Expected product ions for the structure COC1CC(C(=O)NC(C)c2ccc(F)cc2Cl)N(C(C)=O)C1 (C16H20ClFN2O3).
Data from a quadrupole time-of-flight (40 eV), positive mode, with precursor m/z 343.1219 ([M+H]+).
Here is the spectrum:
#mz	Rel. Int.
68.0506	0.05
100.0763	1.00
101.0391	0.05
102.0463	0.02
121.0455	0.07
137.0159	0.08
142.0870	0.23
157.0224	0.49
CCS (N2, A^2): 176.9
